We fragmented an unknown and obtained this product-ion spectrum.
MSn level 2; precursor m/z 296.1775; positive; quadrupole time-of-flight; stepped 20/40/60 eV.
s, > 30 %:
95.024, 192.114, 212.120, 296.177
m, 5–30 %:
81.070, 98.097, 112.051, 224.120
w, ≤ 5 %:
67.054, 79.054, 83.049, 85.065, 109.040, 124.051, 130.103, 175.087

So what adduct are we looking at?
[M+H]+
Identify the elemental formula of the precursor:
C15H23FN3O2+
Loss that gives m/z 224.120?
C4H8O
Elemental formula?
C15H22FN3O2
Any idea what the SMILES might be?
O=C(NC1CCCCC1F)c1ccnn1C1CCOCC1
Chemical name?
rac-N-[(1R,2R)-2-fluorocyclohexyl]-1-(oxan-4-yl)-1H-pyrazole-5-carboxamide
